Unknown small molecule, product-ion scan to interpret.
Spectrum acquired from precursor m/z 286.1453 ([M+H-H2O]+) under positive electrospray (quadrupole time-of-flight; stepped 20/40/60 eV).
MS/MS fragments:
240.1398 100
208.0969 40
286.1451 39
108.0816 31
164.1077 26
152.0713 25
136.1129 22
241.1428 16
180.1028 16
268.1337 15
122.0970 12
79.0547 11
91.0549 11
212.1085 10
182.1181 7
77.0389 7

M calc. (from [M+H-H2O]+): 286.1453 + 17.0033 = 303.1486 Da
Exam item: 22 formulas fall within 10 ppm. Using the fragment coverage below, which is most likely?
C14H22FNO5 +1.3 ppm, 100%
C9H23ClFN5O3 +4.1 ppm, 84%
C17H21NO4 +5.0 ppm, 95%
C14H25NO4S -6.1 ppm, 93%
C11H22N5O3P +8.5 ppm, 100%
Product-ion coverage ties C14H22FNO5 with C11H22N5O3P; formula assigned as C14H22FNO5 (+1.3 ppm, RDBE 4).
Peak-by-peak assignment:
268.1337 C14H19FNO3+, loss of water (H2O)
240.1398 C13H19FNO2+, loss of formic acid (or H2O + CO) (CH2O2)
208.0969 C11H14NO3+, loss of C3H7FO
164.1077 C7H15FNO2+, loss of C7H6O2
136.1129 C6H15FNO+, loss of C8H6O3
122.0970 C8H12N+, loss of C6H9FO4
108.0816 C4H11FNO+, loss of C10H10O3
Portions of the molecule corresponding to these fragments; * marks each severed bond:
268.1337 *C(=O)C1(C2(*)CCCN(C(=O)OCCCF)C2)CCC1
240.1398 *C1(C2(*)CCCN(C(=O)OCCCF)C2)CCC1
The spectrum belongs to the C14H22FNO5 compound O=C(OCCCF)N1CCCC(O)(C2(C(=O)O)CCC2)C1.
